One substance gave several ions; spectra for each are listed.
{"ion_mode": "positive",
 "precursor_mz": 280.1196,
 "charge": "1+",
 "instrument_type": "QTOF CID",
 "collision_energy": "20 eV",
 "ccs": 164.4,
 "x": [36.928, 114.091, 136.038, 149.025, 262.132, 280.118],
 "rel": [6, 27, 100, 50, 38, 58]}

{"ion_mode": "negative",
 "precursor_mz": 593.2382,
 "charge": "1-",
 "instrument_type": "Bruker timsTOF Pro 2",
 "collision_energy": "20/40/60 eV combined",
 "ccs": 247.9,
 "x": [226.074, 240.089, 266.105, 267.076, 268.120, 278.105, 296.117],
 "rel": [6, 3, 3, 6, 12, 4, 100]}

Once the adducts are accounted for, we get 297.1229 from 280.1196 as [M+H-H2O]+; 297.1227 from 593.2382 as [2M-H]-.
{"formula": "C15H15N5O2", "fragments": "from the [2M-H]- precursor, 296.117 C15H14N5O2-; 278.105 C15H12N5O-; 268.120 C14H14N5O-; 240.089 C12H10N5O-; 226.074 C11H8N5O-", "smiles": "C(O)C1(Nc2nc3c(cnn3-c3ccccc3)c(=O)[nH]2)CC1", "name": "6-{[1-(hydroxymethyl)cyclopropyl]amino}-1-phenyl-1H,4H,5H-pyrazolo[3,4-d]pyrimidin-4-one"}
